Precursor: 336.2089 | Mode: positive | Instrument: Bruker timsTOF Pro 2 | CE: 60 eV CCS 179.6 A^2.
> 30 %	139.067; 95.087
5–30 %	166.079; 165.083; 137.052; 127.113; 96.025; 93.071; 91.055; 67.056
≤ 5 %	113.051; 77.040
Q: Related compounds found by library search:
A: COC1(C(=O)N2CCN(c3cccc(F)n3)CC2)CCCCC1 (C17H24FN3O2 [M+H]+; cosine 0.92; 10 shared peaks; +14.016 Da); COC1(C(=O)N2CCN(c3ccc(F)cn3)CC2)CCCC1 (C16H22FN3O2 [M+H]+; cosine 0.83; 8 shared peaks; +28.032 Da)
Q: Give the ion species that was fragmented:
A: [M+H]+
Q: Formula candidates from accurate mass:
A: C20H30ClNO (+0.1 ppm), C11H26FN9S (+0.1 ppm), C18H26FN3O2 (+2.1 ppm), C13H27ClFN7 (+4.7 ppm), C16H25F4N3 (+9.4 ppm); 22 CHNOPSFCl formulas within 10 ppm
Q: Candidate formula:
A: C18H26FN3O2
Q: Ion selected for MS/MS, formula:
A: C18H27FN3O2+
Q: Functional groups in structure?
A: amide; methoxy; pyridine; piperazine; aryl fluoride
Q: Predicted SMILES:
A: C1(OC)(C(=O)N2CCN(c3cccc(F)n3)CC2)CCCCCC1
